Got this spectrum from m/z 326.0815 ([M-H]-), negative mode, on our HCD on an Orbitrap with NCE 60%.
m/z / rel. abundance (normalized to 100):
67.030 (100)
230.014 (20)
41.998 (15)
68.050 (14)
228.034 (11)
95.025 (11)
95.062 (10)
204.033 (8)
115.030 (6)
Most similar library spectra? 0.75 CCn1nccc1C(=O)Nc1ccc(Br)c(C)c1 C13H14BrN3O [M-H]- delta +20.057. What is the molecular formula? C16H14ClN5O. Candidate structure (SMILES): CCn1ccc(C(=O)Nc2cnc(-c3cccc(Cl)c3)nc2)n1.
